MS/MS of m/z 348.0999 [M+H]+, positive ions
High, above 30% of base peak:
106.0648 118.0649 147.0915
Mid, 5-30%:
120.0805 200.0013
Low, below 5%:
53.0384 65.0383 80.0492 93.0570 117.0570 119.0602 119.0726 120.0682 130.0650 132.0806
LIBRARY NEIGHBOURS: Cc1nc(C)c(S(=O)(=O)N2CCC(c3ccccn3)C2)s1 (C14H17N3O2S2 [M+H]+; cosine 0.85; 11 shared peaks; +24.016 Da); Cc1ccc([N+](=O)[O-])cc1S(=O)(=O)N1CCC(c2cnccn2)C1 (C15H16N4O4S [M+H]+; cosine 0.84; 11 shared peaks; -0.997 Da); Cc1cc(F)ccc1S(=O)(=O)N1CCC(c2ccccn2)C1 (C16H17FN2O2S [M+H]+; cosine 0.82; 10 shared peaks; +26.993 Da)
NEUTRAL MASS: 347.0940
CANDIDATE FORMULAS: C15H20F2NO2PS (+1.7 ppm), C15H19ClFNO5 (-2.8 ppm), C13H19Cl2N5O2 (+3.0 ppm), C16H17N3O4S (-3.9 ppm); 43 CHNOPSFCl formulas within 5 ppm
FORMULA: C16H17N3O4S
FRAGMENTS: 200.0013 C7H6NO4S+, 147.0915 C9H11N2+, 120.0805 C8H10N+, 118.0649 C8H8N+, 106.0648 C7H8N+, 80.0492 C5H6N+
SMILES: c1(C2CCN(S(=O)(=O)c3c(C)cccc3[N+](=O)[O-])C2)ccccn1
INSTRUMENT: Orbitrap ID-X
COLLISION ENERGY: NCE 45
